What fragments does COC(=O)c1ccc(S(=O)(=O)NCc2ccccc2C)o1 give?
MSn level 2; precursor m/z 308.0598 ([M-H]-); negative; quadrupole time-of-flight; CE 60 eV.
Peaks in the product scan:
- big peaks, >30%: 77.9653 [NO2S-]
- mid-size peaks, 5-30%: 63.9618 [O2S-]; 64.9719 [HO2S-]; 82.0064 [C4H2O2-]; 83.0154 [C4H3O2-]; 125.0241 [C6H5O3-]
- small peaks, <5%: 65.0046 [C4HO-]; 92.9974 [C5HO2-]; 110.0017 [C5H2O3-]
CCS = 170.5
